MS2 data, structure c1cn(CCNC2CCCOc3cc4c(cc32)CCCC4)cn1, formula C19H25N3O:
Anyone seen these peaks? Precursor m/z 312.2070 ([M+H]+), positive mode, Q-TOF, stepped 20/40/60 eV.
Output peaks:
high | 201.128 [C14H17O+]
mid | 312.208 [C19H26N3O+] 173.096 [C12H13O+] 159.081 [C11H11O+] 145.102 [C11H13+] 131.086 [C10H11+]
low | 173.133 [C13H17+] 161.095 [C11H13O+] 145.065 [C10H9O+] 144.057 141.071 [C11H9+] 131.049 [C9H7O+] 129.070 [C10H9+] 117.070 [C9H9+] 112.087 [C5H10N3+] 91.054 [C7H7+]
